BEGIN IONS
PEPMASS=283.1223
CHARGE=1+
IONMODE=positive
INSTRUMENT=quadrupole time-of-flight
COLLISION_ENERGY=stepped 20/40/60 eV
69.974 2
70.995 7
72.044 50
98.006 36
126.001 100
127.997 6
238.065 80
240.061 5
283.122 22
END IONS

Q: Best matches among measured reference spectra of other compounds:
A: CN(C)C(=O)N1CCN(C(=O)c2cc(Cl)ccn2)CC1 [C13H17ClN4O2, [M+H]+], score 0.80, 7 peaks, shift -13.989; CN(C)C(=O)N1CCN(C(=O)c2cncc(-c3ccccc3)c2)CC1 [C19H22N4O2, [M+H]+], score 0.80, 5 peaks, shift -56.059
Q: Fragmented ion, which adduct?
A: [M+H]+
Q: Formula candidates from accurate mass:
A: C12H18N4O2S (-0.1 ppm), C9H16F6N2O (-5.9 ppm), C9H17ClF2N6 (-7.5 ppm), C8H18N4O7 (-9.0 ppm); 27 CHNOPSFCl formulas within 10 ppm
Q: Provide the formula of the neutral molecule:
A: C12H18N4O2S
Q: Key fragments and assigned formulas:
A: 238.065 C10H12N3O2S+, 126.001 C5H4NOS+, 98.006 C4H4NS+, 72.044 C3H6NO+
Q: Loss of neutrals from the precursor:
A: C2H7N (dimethylamine or ethylamine) to 238.065
Q: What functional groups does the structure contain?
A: amide, urea, piperazine
Q: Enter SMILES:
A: Cc1cc(C(=O)N2CCN(C(=O)N(C)C)CC2)ns1
Q: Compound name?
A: N,N-dimethyl-4-(5-methyl-1,2-thiazole-3-carbonyl)piperazine-1-carboxamide
